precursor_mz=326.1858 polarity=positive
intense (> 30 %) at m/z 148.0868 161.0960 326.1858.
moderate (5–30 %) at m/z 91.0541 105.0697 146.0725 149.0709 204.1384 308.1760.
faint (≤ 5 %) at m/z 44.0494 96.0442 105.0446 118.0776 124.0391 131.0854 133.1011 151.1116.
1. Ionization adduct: [M+H]+
2. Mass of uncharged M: 325.1790
3. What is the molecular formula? C19H23N3O2
4. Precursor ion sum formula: C19H24N3O2+
5. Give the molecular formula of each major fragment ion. 308.1760 C19H22N3O+; 204.1384 C13H18NO+; 161.0960 C11H13O+; 149.0709 C8H9N2O+; 148.0868 C8H10N3+; 146.0725 C10H10O+
6. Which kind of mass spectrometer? Orbitrap ID-X
7. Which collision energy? merged NCE 20/30/60
